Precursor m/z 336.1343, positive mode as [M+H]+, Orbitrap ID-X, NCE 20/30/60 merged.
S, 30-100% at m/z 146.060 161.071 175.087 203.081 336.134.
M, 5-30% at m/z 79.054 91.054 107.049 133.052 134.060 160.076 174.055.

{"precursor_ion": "C19H18N3O3+", "fragments": "203.081 C11H11N2O2+; 161.071 C9H9N2O+; 146.060 C9H8NO+", "formula": "C19H17N3O3", "rdbe": "13", "smiles": "COc1ccccc1-c1cc(CNc2nc3cc(C)ccc3o2)on1"}
